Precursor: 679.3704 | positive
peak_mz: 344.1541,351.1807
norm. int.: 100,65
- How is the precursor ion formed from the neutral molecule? [2M+Na]+
- Neutral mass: 328.1899
- Formula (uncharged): C18H24N4O2
- Instrument: Bruker timsTOF Pro 2
- CE: 20 eV
- CCS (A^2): 254.8
